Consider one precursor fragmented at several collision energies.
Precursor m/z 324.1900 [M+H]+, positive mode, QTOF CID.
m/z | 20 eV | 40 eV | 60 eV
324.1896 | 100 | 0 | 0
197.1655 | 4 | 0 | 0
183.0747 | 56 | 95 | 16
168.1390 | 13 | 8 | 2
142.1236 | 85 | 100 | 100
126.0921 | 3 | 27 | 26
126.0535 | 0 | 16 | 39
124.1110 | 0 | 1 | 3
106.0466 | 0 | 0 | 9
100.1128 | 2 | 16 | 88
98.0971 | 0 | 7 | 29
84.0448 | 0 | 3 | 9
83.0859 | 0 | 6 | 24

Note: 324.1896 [C14H25F3N3O2+] is the top peak at low CE, replaced by 142.1236 [C8H16NO+] once the energy is high.
Question: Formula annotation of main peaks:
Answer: 183.0747 C6H10F3N2O+; 168.1390 C10H18NO+; 142.1236 C8H16NO+; 126.0921 C7H12NO+; 100.1128 C6H14N+; 98.0971 C6H12N+; 83.0859 C6H11+
Question: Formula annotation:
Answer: C14H24F3N3O2
Question: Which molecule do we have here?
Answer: 2-{[4-(azepan-1-yl)-4-oxobutan-2-yl]amino}-N-(2,2,2-trifluoroethyl)acetamide
Question: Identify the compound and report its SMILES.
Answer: C(F)(F)(F)CNC(=O)CNC(C)CC(=O)N1CCCCCC1
